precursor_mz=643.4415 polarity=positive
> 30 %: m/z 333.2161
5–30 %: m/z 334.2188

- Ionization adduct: [2M+Na]+
- Candidate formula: C17H30N2O3
- Instrument: Bruker timsTOF Pro 2
- Energy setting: 40 eV
- CCS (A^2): 260.9
